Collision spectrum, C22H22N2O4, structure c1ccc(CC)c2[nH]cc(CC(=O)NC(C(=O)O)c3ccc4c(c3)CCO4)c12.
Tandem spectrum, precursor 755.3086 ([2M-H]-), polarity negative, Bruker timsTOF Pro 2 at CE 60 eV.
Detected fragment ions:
```text
146.0603 | 0.03 (C9H8NO-),
158.0973 | 0.21 (C11H12N-),
201.1031 | 0.13 (C12H13N2O-),
333.1604 | 1.00 (C21H21N2O2-)
```
Ion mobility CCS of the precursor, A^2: 267.2
